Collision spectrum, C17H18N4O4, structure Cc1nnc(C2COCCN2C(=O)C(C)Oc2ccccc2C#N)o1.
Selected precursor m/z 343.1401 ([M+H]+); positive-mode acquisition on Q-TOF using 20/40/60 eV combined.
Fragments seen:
strong (>30%): 85.040 [C3H5N2O+] 86.060 [C4H8NO+] 112.076 [C6H10NO+] 146.061 [C9H8NO+] 259.108 [C14H15N2O3+] 343.140 [C17H19N4O4+]
medium (5-30%): 91.055 [C7H7+] 102.034 [C7H4N+] 118.065 [C8H8N+] 119.049 [C8H7O+] 120.045 [C7H6NO+] 141.079 170.093 [C7H12N3O2+] 224.103 [C10H14N3O3+] 230.092 [C12H12N3O2+] 231.105
